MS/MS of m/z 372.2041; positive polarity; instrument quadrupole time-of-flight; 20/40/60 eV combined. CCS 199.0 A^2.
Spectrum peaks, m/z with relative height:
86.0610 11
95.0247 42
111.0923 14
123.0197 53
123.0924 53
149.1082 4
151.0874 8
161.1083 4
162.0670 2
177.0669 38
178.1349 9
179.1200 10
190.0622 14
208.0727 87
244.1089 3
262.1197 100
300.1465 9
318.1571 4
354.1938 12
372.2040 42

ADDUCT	[M+H]+
NEUTRAL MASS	371.1957
FORMULA	C19H25N5O3
FRAGMENTS	262.1197 C13H16N3O3+, 208.0727 C9H10N3O3+, 123.0924 C7H11N2+
RDBE	10
GROUPS	amide, pyrazole
SMILES	Cc1nn(C)c(C)c1C1OCCC1NC(=O)c1cnc(OCC2CC2)cn1
